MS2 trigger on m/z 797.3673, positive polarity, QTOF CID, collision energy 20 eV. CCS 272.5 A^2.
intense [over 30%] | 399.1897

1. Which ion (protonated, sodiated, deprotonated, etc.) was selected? [2M+H]+
2. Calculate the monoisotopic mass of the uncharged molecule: 398.1817
3. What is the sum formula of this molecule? C20H25F3N2O3
